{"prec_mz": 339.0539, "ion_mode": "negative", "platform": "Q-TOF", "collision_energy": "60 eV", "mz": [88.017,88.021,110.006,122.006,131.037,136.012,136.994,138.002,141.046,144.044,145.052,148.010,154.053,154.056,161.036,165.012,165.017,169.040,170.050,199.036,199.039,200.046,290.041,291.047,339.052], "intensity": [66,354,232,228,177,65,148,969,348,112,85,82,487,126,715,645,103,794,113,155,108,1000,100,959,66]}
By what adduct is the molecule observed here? [M-H]-. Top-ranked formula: C16H12N4O3S. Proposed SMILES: Cc1cc2c(=O)[nH]c(Cc3c[nH]c4ccc([N+](=O)[O-])cc34)nc2s1.
